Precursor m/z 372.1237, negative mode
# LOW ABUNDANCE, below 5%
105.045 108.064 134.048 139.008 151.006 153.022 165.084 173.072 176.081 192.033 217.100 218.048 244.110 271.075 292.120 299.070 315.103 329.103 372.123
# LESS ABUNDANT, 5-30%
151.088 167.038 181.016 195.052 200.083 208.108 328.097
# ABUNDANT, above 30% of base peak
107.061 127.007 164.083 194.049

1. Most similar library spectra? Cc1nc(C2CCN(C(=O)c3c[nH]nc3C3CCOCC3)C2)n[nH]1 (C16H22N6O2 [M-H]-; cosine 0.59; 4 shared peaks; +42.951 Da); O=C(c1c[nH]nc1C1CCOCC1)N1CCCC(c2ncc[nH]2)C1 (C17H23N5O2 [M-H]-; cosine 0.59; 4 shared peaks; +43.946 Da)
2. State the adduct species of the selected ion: [M-H]-
3. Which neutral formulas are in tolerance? C18H20ClN5O2 (+1.1 ppm), C24H20FNS (+2.5 ppm), C11H23N3O11 (-6.1 ppm), C11H25ClFN7S2 (+6.5 ppm), C18H25F2NOS2 (-9.6 ppm); 92 CHNOPSFCl formulas within 10 ppm
4. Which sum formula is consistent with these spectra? C18H20ClN5O2
5. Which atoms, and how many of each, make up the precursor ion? C18H19ClN5O2-
6. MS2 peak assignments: 194.049 C9H9ClN3-; 164.083 C8H10N3O-; 107.061 C6H7N2-
7. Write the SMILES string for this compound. CC1Cc2c(C(=O)N(C)Cc3cnc4ccc(Cl)cn34)n[nH]c2C(C)O1
8. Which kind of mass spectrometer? Bruker timsTOF Pro 2
9. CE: 40 eV
10. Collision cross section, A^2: 189.1
